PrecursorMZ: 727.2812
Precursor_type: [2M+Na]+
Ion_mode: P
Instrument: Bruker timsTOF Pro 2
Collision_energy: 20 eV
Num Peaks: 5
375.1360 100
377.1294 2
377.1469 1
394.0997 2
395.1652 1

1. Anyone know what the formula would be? C17H24N2O4S
